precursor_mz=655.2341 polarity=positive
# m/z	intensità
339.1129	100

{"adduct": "[2M+Na]+", "neutral_mass": "316.1223", "formula": "C17H17FN2O3", "rdbe": "10", "instrument": "Bruker timsTOF Pro 2", "collision_energy": "60 eV", "ccs": "247.3"}
